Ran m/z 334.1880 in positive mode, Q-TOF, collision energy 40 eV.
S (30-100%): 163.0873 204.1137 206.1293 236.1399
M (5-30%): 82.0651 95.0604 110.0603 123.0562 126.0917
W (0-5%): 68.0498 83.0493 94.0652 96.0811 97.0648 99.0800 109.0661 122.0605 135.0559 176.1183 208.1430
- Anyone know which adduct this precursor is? [M+H]+
- Neutral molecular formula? C16H23N5O3
- SMILES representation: CCc1noc(CN2CCC(OC)(c3nc(C4CC4)no3)CC2)n1
